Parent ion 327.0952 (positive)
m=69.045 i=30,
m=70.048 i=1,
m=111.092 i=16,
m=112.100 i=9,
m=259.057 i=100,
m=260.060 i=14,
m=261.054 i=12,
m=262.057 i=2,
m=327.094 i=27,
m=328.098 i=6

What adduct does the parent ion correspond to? [M+H]+
Formula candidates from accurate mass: C13H18N4O2S2 (+2.5 ppm), C23H12F2 (-8.5 ppm), C13H21ClFO4P (+9.0 ppm), C11H18O11 (+9.2 ppm), C13H15FN4O3S (+9.3 ppm); 82 CHNOPSFCl formulas within 10 ppm
Which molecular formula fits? C13H18N4O2S2
Main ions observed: 259.057 C10H15N2O2S2+; 112.100 C6H12N2+; 111.092 C6H11N2+; 69.045 C3H5N2+
Determine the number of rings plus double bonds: 7
Elucidated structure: c1ccc(S(=O)(=O)N2CCN(CC)C(c3ncc[nH]3)C2)s1
Instrument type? Bruker timsTOF Pro 2
Energy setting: 20 eV
CCS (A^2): 167.8
